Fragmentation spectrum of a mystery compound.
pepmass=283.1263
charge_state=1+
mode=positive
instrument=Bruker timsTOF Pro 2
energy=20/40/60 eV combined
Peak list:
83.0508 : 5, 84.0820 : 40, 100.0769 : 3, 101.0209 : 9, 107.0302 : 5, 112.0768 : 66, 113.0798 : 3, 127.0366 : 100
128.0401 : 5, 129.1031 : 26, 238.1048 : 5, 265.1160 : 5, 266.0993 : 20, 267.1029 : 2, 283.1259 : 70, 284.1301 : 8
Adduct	[M+H]+
Neutral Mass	282.1180
Precursor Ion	C14H17F2N2O2+
Fragments	266.0993 C14H14F2NO2+; 265.1160 C14H15F2N2O+; 238.1048 C13H14F2NO+; 129.1031 C6H13N2O+; 127.0366 C7H5F2+; 112.0768 C6H10NO+; 84.0820 C5H10N+; 83.0508 C5H7O+
Neutral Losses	H3N (ammonia) to 266.0993; H2O (water) to 265.1160; CH3NO (formamide (or NH3 + CO)) to 238.1048
Formula	C14H16F2N2O2
Rdbe	7
Groups	amide, benzene ring, pyrrolidine, aryl fluoride
Name	(3S,4S)-1-[2-(3,4-difluorophenyl)acetyl]-4-methylpyrrolidine-3-carboxamide
Smiles	CC1CN(C(=O)Cc2ccc(F)c(F)c2)CC1C(N)=O
